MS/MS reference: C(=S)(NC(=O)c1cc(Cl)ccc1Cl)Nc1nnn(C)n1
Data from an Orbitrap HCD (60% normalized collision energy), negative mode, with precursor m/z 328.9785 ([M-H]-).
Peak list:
mass/charge | height | label
---: | ---: | ---:
41.9980 | 100 | CNO-
57.9751 | 47 | CNS-
66.0091 | 30 | C2N3-
67.0295 | 42 | 
68.0249 | 3 | C2H2N3-
95.0357 | 44 | 
144.9608 | 10 | 
212.9617 | 25 | 
